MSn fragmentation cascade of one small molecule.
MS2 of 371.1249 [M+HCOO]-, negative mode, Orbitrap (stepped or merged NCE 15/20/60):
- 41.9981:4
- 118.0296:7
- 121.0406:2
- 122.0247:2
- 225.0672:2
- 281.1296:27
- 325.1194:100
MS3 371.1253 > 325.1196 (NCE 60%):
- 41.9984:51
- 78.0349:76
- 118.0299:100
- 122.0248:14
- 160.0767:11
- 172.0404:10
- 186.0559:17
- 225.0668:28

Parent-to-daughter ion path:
C19H19N2O6- -(CH2O2)-> C18H17N2O4-
1. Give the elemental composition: C18H18N2O4
2. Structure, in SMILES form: COc1ccc(C(NC(=O)c2cc(C(=O)O)ccn2)C2CC2)cc1
